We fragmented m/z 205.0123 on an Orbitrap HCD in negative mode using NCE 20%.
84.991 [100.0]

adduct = [M-H]-
candidate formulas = C8H5F3O3 (+2.4 ppm), C14H6S (+2.7 ppm), C5H10Cl2F2N2 (+3.2 ppm), C6H2N6O3 (+3.6 ppm); 6 CHNOPSFCl formulas within 5 ppm
formula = C8H5F3O3
smiles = O=C(O)c1ccccc1OC(F)(F)F
name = 2-(Trifluoromethoxy)benzoic acid
